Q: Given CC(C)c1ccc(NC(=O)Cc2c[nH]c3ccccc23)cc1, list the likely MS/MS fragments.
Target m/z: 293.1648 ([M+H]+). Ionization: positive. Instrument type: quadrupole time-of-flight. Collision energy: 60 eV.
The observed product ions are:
77.038 [21]
91.054 [6]
94.065 [4]
102.046 [2]
103.054 [29]
117.058 [8]
119.073 [2]
128.050 [6]
130.065 [100]
CCS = 176.3
